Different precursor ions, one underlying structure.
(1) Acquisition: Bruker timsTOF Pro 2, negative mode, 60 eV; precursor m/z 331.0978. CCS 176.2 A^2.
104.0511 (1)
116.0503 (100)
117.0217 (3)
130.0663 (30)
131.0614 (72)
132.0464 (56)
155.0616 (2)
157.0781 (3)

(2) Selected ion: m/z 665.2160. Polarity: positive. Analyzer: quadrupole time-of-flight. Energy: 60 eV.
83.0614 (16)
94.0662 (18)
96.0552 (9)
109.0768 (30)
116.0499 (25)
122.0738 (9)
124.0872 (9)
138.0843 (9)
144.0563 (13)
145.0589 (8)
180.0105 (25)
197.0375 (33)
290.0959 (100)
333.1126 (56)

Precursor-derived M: 332.1051 from 331.0978 as [M-H]-; 332.1044 from 665.2160 as [2M+H]+.
FORMULA: C14H16N6O2S
FRAGMENTS: from the [2M+H]+ precursor, 333.1126 C14H17N6O2S+; 197.0375 C8H9N2O2S+; 180.0105 C8H6NO2S+; 116.0499 C8H6N+; 96.0552 C4H6N3+
SMILES: Cc1cc(S(=O)(=O)NC2CCc3nnnn3CC2)ccc1C#N
